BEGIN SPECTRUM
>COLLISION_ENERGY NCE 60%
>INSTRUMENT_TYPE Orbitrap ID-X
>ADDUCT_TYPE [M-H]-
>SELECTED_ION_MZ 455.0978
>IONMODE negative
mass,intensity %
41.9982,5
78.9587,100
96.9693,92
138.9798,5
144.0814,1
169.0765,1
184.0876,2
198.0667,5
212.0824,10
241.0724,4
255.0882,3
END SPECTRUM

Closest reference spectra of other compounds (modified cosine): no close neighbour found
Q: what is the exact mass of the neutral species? 456.1046
Which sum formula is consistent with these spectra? C17H21N4O9P
Annotated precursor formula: C17H20N4O9P-
Write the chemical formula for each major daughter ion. 96.9693 H2O4P-; 78.9587 O3P-; 41.9982 CNO-
Chemotaxonomic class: Nucleosides, nucleotides, and analogues > Flavin nucleotides
Which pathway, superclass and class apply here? Alkaloids > Pseudoalkaloids > pteridine alkaloids
Which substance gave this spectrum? flavin mononucleotide
Structure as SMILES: [nH]1c(=O)nc2n(CC(O)C(O)C(O)COP(=O)(O)O)c3cc(C)c(C)cc3nc-2c1=O
In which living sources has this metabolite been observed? Homo sapiens
